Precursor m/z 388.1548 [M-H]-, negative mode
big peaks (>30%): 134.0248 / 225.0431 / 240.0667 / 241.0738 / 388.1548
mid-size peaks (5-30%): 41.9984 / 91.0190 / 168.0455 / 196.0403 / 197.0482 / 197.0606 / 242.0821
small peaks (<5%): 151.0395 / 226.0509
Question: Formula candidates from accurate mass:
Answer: C14H29FNO8P (+1.5 ppm), C24H23NO4 (-1.6 ppm), C16H25ClFN5O3 (-2.4 ppm), C17H20F5N5 (-4.7 ppm); 49 CHNOPSFCl formulas within 5 ppm
Question: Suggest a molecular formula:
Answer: C24H23NO4
Question: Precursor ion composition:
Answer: C24H22NO4-
Question: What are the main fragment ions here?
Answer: 241.0738 C14H11NO3-, 240.0667 C14H10NO3-, 134.0248 C7H4NO2-
Question: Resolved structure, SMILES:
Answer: CCC(Oc1cccc(NC(=O)c2cccc(OC)c2)c1)C(=O)c1ccccc1
Question: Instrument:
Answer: Orbitrap ID-X, MSn scans merged into one pseudo-MS2
Question: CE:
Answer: merged NCE 20/30/40/60
